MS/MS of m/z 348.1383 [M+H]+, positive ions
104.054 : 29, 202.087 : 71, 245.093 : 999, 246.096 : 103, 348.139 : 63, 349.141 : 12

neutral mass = 347.1304
formula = C17H21N3O3S
groups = methoxy; urea; thioether; benzene ring
smiles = COc1ccc(-c2nc(CCNC(=O)N3CCSCC3)co2)cc1
instrument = Bruker timsTOF Pro 2
collision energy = 20 eV
ccs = 184.4
